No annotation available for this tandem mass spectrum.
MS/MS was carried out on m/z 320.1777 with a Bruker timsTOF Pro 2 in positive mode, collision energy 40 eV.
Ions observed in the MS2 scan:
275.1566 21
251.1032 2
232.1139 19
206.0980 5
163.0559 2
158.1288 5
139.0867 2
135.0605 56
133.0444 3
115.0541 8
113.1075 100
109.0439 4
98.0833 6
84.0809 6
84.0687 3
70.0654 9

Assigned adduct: [M+H]+. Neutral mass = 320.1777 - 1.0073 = 319.1704 Da.
Formula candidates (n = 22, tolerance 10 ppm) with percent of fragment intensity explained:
C8H24F2N7O2P +2.2 ppm, 97%
C17H22FN3O2 +2.6 ppm, 99%
C10H19F2N9O +7.4 ppm, 94%
Note: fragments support C17H22FN3O2 best. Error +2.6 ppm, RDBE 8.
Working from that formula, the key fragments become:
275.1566 C16H20FN2O+, loss of formamide (or NH3 + CO) (CH3NO)
232.1139 C14H15FNO+, loss of C3H8N2O
135.0605 C9H8F+, loss of C8H15N3O2
113.1075 C6H13N2+, loss of C11H10FNO2
70.0654 C4H8N+, loss of C13H15FN2O2
Fragment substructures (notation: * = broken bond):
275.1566 *C(C)N1CCN(C(=O)CC=Cc2cccc(F)c2)CC1
232.1139 *CCN(CC*)C(=O)CC=Cc1cccc(F)c1
135.0605 *CC=Cc1cccc(F)c1
113.1075 *C(C)N1CCN(*)CC1
Compound: CC(C(N)=O)N1CCN(C(=O)CC=Cc2cccc(F)c2)CC1; Formula: C17H22FN3O2
Stereochemistry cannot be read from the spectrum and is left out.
